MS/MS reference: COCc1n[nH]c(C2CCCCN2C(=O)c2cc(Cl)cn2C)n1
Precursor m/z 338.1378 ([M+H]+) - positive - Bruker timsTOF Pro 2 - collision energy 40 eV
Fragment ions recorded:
Strong: 142.006 [C6H5ClNO+]
Medium: 114.011 [C5H5ClN+]	148.088 [C8H10N3+]	163.088	191.094 [C9H11N4O+]
Weak: 87.000	108.069 [C6H8N2+]	133.064	135.080	135.092 [C8H11N2+]	151.075	223.120
Collision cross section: 180.5
